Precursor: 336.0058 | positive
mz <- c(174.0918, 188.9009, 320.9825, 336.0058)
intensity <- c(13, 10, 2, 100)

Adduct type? [M+H]+
Which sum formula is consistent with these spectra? C15H14BrNOS
Functional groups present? ketone, aniline nitrogen, benzene ring, thiophene, aryl bromide
SMILES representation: CN(C)c1ccc(C=CC(=O)c2ccc(Br)s2)cc1
Instrument: Orbitrap ID-X
Energy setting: NCE 15%
